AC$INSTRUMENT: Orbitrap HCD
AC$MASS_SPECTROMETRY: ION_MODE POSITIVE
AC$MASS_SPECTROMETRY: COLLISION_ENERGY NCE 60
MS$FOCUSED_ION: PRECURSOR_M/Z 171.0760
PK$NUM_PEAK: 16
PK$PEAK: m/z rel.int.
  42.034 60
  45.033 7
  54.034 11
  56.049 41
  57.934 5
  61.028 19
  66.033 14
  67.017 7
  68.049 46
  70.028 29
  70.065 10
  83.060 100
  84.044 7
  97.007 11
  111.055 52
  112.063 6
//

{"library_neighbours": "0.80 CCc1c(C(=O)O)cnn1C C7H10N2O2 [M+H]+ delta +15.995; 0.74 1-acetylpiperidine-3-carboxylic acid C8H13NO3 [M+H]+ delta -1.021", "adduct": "[M+H]+", "candidate_formulas": "C5H12F2N2S (-1.2 ppm), C7H10N2O3 (-2.5 ppm)", "formula": "C7H10N2O3", "precursor_ion": "C7H11N2O3+", "smiles": "COC(C(=O)O)c1cnn(C)c1"}
